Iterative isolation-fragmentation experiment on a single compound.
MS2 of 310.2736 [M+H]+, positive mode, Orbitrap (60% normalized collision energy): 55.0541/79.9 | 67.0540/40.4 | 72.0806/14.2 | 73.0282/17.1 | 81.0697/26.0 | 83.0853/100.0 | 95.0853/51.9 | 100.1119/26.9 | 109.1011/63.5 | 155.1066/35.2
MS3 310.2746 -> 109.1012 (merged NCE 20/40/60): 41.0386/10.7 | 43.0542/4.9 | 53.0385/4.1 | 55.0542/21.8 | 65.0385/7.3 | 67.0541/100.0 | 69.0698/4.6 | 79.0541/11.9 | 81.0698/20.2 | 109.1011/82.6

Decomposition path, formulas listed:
C19H36NO2+ -(C11H23NO2)-> C8H13+
FORMULA	C19H35NO2
NAME	dicyclomine
SMILES	CCN(CC)CCOC(=O)C1(C2CCCCC2)CCCCC1
